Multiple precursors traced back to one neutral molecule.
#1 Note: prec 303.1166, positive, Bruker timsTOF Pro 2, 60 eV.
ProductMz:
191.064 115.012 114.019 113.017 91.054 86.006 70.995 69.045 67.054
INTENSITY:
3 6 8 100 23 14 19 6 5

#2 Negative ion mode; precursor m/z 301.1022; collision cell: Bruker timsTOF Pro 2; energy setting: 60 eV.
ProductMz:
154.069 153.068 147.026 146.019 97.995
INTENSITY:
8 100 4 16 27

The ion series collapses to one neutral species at 302.1093 from 303.1166 as [M+H]+, 302.1095 from 301.1022 as [M-H]-.
1. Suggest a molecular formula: C16H18N2O2S
2. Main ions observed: from the [M+H]+ precursor, 113.017 C4H5N2S+; 91.054 C7H7+; 86.006 C3H4NS+; 67.054 C5H7+
3. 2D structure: C(c1ccccc1)c1csc(NC(=O)C2CCOCC2)n1
